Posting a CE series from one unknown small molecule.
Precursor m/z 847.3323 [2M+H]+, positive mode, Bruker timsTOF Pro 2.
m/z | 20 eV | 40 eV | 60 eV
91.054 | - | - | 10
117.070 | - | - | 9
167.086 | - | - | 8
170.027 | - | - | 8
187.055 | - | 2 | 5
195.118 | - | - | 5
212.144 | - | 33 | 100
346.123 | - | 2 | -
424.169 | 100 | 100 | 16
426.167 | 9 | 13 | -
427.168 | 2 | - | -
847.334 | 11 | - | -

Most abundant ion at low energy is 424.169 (C23H26N3O3S+); at high energy it is 212.144 (C15H18N+).
1. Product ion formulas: 424.169 C23H26N3O3S+; 212.144 C15H18N+
2. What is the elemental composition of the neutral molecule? C23H25N3O3S
3. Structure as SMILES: c1c(CNC(=O)NCCC(c2ccccc2)c2ccccc2)cccc1S(N)(=O)=O
